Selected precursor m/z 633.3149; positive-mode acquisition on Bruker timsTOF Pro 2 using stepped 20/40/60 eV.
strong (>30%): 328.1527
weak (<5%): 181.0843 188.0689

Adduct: [2M+Na]+
Formula: C17H23NO4
Smiles: CC1CCC(CCC(=O)NC(Cc2ccccc2)C(=O)O)O1
Name: (2S)-2-[3-(5-methyloxolan-2-yl)propanamido]-3-phenylpropanoic acid
